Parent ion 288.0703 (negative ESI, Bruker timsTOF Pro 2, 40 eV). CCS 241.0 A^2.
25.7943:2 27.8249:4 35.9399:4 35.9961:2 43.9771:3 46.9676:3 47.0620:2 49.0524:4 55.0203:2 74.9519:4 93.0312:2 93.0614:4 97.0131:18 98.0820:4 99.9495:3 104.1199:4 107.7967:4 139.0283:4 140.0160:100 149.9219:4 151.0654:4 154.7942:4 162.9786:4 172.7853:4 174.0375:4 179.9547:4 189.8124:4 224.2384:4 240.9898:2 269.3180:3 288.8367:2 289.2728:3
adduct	[M-H]-
formula	C15H15NO3S
smiles	Cc1cscc1C(=O)NCC(C(=O)O)c1ccccc1
